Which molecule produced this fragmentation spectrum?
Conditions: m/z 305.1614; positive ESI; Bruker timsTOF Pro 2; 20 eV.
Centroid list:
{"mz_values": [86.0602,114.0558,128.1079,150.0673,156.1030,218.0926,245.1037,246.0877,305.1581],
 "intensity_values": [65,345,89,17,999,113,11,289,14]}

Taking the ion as [M+H]+, the neutral mass is 305.1614 - 1.0073 = 304.1541 Da.
21 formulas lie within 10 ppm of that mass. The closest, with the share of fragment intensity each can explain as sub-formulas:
C15H20N4O3 +1.9 ppm, 100%
C13H25N2O4P -3.5 ppm, 100%
C14H25ClN2O3 -4.1 ppm, 100%
C9H21N8O2P +5.3 ppm, 100%
Result: C15H20N4O3 (+1.9 ppm, RDBE 8). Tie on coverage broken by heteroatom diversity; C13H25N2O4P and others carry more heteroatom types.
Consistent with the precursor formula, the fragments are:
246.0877 C12H12N3O3+, loss of C3H9N
218.0926 C11H12N3O2+, loss of C4H9NO
156.1030 C8H14NO2+, loss of C7H7N3O
128.1079 C7H14NO+, loss of C8H7N3O2
114.0558 C5H8NO2+, loss of C10H13N3O
86.0602 C4H8NO+, loss of C11H13N3O2
Substructures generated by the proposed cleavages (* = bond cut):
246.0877 *C(=O)CCCC(=O)Nc1cnc2onc(C)c2c1
218.0926 *CCCC(=O)Nc1cnc2onc(C)c2c1
156.1030 *C(=O)CCCC(=O)NC(C)C
128.1079 *CCCC(=O)NC(C)C
What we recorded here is N'-{3-methyl-[1,2]oxazolo[5,4-b]pyridin-5-yl}-N-(propan-2-yl)pentanediamide, with formula C15H20N4O3 and SMILES Cc1noc2ncc(NC(=O)CCCC(=O)NC(C)C)cc12.
